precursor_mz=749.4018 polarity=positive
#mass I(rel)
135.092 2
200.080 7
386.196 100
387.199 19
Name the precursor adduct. [2M+Na]+
What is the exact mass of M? 363.2059
From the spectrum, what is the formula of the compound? C21H25N5O
Formula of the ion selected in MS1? C42H50N10NaO2+
Fragment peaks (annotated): 386.196 C21H25N5NaO+, 200.080 C9H11N3NaO+
Report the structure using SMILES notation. Cn1ccnc1C(NC(=O)N1CCCn2c(cc3ccccc32)C1)C1CC1
Instrument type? Bruker timsTOF Pro 2
Energy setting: 20/40/60 eV combined
Collision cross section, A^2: 268.4
